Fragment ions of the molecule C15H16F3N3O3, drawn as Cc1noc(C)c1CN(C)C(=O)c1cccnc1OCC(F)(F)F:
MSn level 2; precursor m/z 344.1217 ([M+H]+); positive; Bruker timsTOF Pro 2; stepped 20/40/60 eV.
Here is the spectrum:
{344.123, 97}[C15H17F3N3O3+] {301.080, 12} {247.070, 6}[C10H10F3N2O2+] {235.069, 23}[C9H10F3N2O2+] {217.059, 26}[C9H8F3N2O+] {204.027, 100}[C8H5F3NO2+] {190.048, 8} {176.032, 12}[C7H5F3NO+] {110.060, 33}[C6H8NO+] {96.025, 21} {82.065, 8}[C5H8N+] {68.050, 14}[C4H6N+]
